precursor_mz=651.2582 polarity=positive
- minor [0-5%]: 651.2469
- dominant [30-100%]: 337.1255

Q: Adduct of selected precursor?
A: [2M+Na]+
Q: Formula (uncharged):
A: C14H17F3N4O
Q: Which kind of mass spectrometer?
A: Bruker timsTOF Pro 2
Q: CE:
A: 20 eV
Q: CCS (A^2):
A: 235.4
